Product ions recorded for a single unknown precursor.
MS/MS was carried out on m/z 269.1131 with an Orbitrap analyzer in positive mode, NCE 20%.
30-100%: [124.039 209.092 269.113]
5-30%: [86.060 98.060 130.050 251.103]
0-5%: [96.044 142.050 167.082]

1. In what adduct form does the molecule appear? [M+H]+
2. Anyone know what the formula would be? C12H16N2O5
3. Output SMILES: Cc1nc(C)c(C(=O)N2CCOCC2CC(=O)O)o1
